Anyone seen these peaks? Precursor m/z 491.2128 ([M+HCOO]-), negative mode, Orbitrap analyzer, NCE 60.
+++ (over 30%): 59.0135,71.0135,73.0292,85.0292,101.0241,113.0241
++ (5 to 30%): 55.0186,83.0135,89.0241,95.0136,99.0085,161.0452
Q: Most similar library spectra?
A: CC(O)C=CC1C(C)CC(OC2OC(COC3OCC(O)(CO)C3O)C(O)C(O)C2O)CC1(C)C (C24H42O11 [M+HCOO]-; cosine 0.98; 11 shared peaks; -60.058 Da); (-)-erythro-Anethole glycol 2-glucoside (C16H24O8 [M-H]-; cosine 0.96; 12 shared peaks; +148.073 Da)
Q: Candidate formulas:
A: C27H36Cl2O (+0.6 ppm), C21H34O10 (-1.3 ppm), C22H35FO6S (+1.7 ppm), C16H31N8O5P (-2.0 ppm), C20H38ClF2O4P (-4.1 ppm); 76 CHNOPSFCl formulas within 5 ppm
Q: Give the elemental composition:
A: C21H34O10
Q: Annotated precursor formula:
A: C22H35O12-
Q: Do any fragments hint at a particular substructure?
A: 113.0241 = hexuronic-acid or hexose ring fragment, 59.0135 = acetate or sugar cross-ring ion
Q: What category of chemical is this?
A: Lipids and lipid-like molecules > Prenol lipids > Terpene glycosides
Q: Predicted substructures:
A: alcohol, glycoside
Q: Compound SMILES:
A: C(O)C1(O)COC(OCC2OC(OCC3=CCC4CC3C4(C)C)C(O)C(O)C2O)C1O
